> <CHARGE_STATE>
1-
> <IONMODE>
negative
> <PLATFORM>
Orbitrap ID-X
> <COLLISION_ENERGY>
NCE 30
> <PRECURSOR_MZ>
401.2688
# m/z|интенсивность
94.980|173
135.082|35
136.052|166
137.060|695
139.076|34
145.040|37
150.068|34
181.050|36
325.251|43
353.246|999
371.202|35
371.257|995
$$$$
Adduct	[M-H]-
Neutral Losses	CH2O (formaldehyde) to 371.257
Formula	C25H38O4
Class	Alcohols and polyols
Smiles	CC1=CCC2(C)C(=O)C(O)=C(C(C)CO)C2CC=C(C)C(O)CCC(C)=CCC1
Name	Terpestacin
Main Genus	Arthrinium
